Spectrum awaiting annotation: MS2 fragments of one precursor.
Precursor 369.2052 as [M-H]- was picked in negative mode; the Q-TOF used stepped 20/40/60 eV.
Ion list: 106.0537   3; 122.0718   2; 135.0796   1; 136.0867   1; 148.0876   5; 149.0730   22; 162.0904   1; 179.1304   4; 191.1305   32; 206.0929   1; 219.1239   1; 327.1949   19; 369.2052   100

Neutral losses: C2H2O (ketene) to 327.1949. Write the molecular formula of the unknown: C19H26N6O2. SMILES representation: CCc1nc(C2CCN(CC(=O)Nc3ccc(NC(C)=O)cc3)CC2)n[nH]1.
